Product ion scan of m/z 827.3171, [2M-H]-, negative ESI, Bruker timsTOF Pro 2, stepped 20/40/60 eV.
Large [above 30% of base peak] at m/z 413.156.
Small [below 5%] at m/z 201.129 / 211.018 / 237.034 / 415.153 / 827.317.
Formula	C22H26N2O4S
Smiles	CC(C)c1ccc2c(c1)C1(CCO2)CC1C(=O)NCc1ccc(S(N)(=O)=O)cc1
